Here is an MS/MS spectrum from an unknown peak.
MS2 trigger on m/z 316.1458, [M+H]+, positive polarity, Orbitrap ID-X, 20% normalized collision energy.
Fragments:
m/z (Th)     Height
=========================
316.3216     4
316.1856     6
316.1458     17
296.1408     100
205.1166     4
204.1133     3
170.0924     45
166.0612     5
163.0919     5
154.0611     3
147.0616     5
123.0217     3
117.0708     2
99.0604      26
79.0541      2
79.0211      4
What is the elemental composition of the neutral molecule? C14H19F2N3O3. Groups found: amide, imide, urea, piperidine. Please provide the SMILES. O=C1NC(=O)C2(CCCN(C(=O)C3CCC(F)(F)CC3)C2)N1.
